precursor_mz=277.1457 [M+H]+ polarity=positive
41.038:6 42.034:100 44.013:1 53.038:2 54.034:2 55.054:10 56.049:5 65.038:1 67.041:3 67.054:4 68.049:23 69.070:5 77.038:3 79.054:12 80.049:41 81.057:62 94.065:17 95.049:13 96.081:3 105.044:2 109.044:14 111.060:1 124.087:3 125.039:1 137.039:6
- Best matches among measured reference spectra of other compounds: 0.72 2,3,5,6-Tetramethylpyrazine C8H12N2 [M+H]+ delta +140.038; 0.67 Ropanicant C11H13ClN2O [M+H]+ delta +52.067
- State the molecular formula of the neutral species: C14H17FN4O
- Which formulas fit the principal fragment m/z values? 137.039 C8H6FO+, 109.044 C7H6F+, 68.049 C4H6N+, 56.049 C3H6N+, 41.038 C3H5+
- Substructure-indicative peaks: 109.044 = fluorobenzyl, 77.038 = phenyl
- Functional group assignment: amide, benzene ring, aryl fluoride
- Candidate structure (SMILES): c1(C(=O)NC(C)(C)c2cn(C)nn2)cc(F)ccc1C
- Instrument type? Orbitrap ID-X
- Which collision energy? NCE 60
